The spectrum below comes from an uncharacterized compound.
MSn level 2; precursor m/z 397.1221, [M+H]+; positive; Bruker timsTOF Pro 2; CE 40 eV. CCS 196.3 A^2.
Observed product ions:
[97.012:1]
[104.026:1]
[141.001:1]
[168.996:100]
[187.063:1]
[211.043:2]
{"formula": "C21H20N2O4S", "groups": "amide, sulfone, benzene ring, pyridine", "name": "N-(5-phenoxypyridin-2-yl)-2-(propane-1-sulfonyl)benzamide", "smiles": "CCCS(=O)(=O)c1ccccc1C(=O)Nc1ccc(Oc2ccccc2)cn1"}
